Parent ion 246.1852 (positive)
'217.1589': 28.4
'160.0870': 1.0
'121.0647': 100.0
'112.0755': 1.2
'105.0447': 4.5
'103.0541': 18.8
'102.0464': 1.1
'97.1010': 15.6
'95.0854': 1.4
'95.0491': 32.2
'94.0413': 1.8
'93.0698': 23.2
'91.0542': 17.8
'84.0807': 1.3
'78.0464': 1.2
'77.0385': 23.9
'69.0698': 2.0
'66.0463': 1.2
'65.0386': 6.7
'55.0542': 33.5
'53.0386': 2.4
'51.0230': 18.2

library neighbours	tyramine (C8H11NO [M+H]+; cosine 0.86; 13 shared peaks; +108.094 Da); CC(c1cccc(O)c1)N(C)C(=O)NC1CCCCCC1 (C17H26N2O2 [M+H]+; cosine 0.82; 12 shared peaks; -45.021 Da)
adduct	[M+H-H2O]+
neutral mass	263.1885
candidate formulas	C16H25NO2 (-0.2 ppm), C9H25N7S (-2.8 ppm), C11H26ClN5 (+3.1 ppm), C13H26FNO3 (-4.5 ppm)
formula	C16H25NO2
fragments	121.0647 C8H9O+, 95.0491 C6H7O+, 55.0542 C4H7+
smiles	NCCC(O)c1cccc(OCC2CCCCC2)c1
name	Emixustat
instrument	Orbitrap ID-X, MSn scans merged into one pseudo-MS2
collision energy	stepped or merged NCE 15/20/40/60
